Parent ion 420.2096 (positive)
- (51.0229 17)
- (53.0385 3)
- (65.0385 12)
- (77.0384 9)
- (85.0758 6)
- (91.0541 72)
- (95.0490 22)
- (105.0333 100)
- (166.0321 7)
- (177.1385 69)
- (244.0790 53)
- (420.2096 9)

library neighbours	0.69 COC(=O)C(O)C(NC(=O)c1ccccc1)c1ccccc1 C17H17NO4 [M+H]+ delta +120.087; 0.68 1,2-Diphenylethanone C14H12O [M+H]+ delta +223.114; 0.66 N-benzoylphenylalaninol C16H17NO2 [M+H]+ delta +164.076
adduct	[M+H]+
formula	C25H29N3OS
precursor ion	C25H30N3OS+
fragments	244.0790 C14H14NOS+; 177.1385 C11H17N2+; 166.0321 C8H8NOS+; 105.0333 C7H5O+; 91.0541 C7H7+; 77.0384 C6H5+; 65.0385 C5H5+; 51.0229 C4H3+
diagnostic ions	105.0333 = benzoyl; 91.0541 = benzyl/tropylium; 77.0384 = phenyl
smiles	CCc1cc(CN2CCN(Cc3ccccc3)CC2)c(NC(=O)c2ccccc2)s1
name	N-{3-[(4-benzylpiperazin-1-yl)methyl]-5-ethylthiophen-2-yl}benzamide
instrument	Orbitrap ID-X, MSn scans merged into one pseudo-MS2
collision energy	stepped or merged NCE 20/30/40/60
